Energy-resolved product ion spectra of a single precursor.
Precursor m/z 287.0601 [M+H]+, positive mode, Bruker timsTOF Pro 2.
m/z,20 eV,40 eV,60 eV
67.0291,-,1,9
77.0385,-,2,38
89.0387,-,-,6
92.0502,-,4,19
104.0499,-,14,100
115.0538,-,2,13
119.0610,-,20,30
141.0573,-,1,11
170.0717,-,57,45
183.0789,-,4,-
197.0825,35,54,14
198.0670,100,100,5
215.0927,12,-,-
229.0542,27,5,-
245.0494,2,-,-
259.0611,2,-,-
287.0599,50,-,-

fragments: 229.0542 C11H9N4S+, 197.0825 C11H9N4+, 77.0385 C6H5+
formula: C13H10N4O2S
smiles: O=C(O)CSc1ccc2nnc(-c3ccccc3)n2n1
